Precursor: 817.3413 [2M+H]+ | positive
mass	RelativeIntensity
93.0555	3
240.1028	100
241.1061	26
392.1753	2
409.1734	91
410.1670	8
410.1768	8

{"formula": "C21H23F3N2O3", "fragments": "409.1734 C21H24F3N2O3+", "smiles": "Cc1cc(C(=O)N2CCCC2C(O)C(F)(F)F)cc(C)c1OCc1cccnc1", "instrument": "Bruker timsTOF Pro 2", "collision_energy": "40 eV", "ccs": "263.1"}
